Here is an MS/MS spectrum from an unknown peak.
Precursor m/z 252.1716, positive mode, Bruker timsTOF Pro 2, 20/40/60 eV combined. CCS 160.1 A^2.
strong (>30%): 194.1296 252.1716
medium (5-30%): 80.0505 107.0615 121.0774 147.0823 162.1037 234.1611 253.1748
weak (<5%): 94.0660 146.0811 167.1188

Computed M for [M+H]+: 252.1716 - 1.0073 = 251.1643
A 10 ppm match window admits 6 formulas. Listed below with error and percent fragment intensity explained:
C10H22FN3O3 -0.8 ppm, 19%
C11H26NO3P -2.8 ppm, 75%
C12H26ClNO2 -3.5 ppm, 35%
C13H21N3O2 +3.8 ppm, 88%
C8H22ClN7 +7.2 ppm, 16%
Record: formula C13H21N3O2; mass accuracy +3.8 ppm; RDBE 5; chosen by fragment support.
Main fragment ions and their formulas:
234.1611 C13H20N3O+, loss of water (H2O)
194.1296 C10H16N3O+, loss of C3H6O
162.1037 C9H12N3+, loss of C4H10O2
121.0774 C7H9N2+, loss of C6H13NO2
80.0505 C5H6N+, loss of C8H16N2O2
These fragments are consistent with 1-{cyclopropyl[2-(methoxymethyl)-6-methylpyrimidin-4-yl]amino}propan-2-ol, C13H21N3O2 (COCc1nc(C)cc(N(CC(C)O)C2CC2)n1).
